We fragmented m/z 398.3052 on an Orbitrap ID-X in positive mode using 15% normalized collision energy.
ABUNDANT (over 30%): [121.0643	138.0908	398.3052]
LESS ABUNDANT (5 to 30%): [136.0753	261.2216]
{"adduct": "[M+H]+", "formula": "C26H39NO2", "groups": "amide; methoxy; benzene ring; long alkyl chain", "smiles": "C(C)C=CCC=CCC=CCCCCCCCC(=O)NCc1cccc(OC)c1", "name": "FZ9FWW7N2Q"}
